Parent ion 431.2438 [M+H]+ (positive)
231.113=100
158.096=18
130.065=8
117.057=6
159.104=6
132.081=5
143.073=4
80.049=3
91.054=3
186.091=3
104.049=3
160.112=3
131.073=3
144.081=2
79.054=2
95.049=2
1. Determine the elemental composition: C26H30N4O2
2. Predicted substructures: amide; aniline nitrogen; benzene ring; indole; piperidine
3. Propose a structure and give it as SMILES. NC(=O)C1CCCN(c2ccc(C(=O)N3CCC(c4cc5ccccc5[nH]4)CC3)cc2)C1
4. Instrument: Orbitrap ID-X, MSn scans merged into one pseudo-MS2
5. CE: NCE 20/30/40/60 merged
